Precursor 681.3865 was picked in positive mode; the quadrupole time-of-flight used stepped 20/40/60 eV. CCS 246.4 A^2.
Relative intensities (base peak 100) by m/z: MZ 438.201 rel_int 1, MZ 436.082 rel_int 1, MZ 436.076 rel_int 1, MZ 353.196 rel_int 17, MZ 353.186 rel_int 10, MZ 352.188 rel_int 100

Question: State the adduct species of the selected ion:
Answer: [2M+Na]+
Question: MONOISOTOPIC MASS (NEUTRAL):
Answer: 329.1991
Question: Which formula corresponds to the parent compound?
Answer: C20H27NO3
Question: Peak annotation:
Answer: 352.188 C20H27NNaO3+
